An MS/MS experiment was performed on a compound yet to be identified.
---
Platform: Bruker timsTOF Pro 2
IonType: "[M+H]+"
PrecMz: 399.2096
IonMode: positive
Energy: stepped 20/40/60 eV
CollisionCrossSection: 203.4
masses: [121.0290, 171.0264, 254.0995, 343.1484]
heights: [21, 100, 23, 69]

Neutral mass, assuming [M+H]+: 399.2096 - 1.0073 = 398.2023 Da.
Mass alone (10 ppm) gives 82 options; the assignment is C20H28F2N2O4, error +1.5 ppm, RDBE 7.
Product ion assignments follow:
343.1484 C16H21F2N2O4+, loss of butene (C4H8)
254.0995 C13H14F2NO2+, loss of C7H15NO2
171.0264 C8H5F2O2+, loss of C12H24N2O2
The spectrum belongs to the C20H28F2N2O4 compound CN(CC(=O)OC(C)(C)C)C1CCN(C(=O)c2ccc(OC(F)F)cc2)CC1.
